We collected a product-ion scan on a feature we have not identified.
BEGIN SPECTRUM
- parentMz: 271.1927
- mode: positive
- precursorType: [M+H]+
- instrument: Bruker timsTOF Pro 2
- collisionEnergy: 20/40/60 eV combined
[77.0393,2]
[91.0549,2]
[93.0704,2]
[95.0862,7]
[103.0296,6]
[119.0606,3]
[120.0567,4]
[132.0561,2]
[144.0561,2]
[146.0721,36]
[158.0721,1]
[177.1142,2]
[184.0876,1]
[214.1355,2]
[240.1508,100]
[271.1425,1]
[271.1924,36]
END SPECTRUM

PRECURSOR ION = C16H23N4+
FRAGMENTS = 240.1508 C15H18N3+, 146.0721 C8H8N3+, 120.0567 C6H6N3+, 103.0296 C6H3N2+, 95.0862 C7H11+
NEUTRAL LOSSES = CH5N (methylamine) to 240.1508
FORMULA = C16H22N4
RDBE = 8
GROUPS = tertiary amine, aniline nitrogen, nitrile, pyridine, piperazine
SMILES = CN1CCN(c2ccc(C#N)cn2)CC12CCCCC2
